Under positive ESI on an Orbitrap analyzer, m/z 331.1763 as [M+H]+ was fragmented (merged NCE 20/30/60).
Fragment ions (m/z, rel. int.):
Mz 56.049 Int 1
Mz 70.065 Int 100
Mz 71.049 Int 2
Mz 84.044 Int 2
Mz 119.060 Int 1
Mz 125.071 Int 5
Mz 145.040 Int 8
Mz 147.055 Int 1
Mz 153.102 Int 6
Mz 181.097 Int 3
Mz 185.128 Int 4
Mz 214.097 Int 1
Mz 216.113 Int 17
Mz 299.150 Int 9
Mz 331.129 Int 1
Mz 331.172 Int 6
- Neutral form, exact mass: 330.1692
- Parent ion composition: C17H23N4O3+
- Which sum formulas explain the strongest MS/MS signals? 299.150 C16H19N4O2+, 216.113 C12H14N3O+, 153.102 C8H13N2O+, 145.040 C8H5N2O+, 70.065 C4H8N+
- Interpret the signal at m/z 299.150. C16H19N4O2+
- What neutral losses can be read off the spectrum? CH4O (methanol) to 299.150
- Diagnostic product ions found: 70.065 = pyrrolinium (proline/pyrrolidine immonium)
- Give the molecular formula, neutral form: C17H22N4O3
- RDBE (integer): 9
- Detected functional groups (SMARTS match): methoxy; urea; benzene ring; pyrrolidine
- Structure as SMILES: C(CNC(=O)N1CCCC1c1nc(-c2ccccc2)no1)COC
